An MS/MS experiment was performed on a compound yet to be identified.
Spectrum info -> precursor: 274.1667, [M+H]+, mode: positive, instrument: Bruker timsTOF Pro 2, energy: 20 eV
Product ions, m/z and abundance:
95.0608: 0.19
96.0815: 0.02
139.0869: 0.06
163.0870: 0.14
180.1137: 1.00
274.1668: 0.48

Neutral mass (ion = [M+H]+): 274.1667 - 1.0073 = 273.1594 Da.
We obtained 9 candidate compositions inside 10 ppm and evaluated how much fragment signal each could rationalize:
C14H19N5O +1.7 ppm, 100%
C11H20FN5O2 -2.5 ppm, 90%
C12H24N3O2P -4.4 ppm, 90%
The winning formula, C14H19N5O, shows a +1.7 ppm deviation and RDBE 8.
Annotated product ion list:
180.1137 C9H14N3O+, loss of C5H6N2
163.0870 C9H11N2O+, loss of C5H9N3
95.0608 C5H7N2+, loss of C9H13N3O
Candidate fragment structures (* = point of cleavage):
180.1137 *NC(=O)c1cnc(C)nc1C(C)C
163.0870 *C(=O)c1cnc(C)nc1C(C)C
95.0608 *C(C)c1cn[nH]c1
Hence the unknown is Cc1ncc(C(=O)NC(C)c2cn[nH]c2)c(C(C)C)n1, corresponding to C14H19N5O.
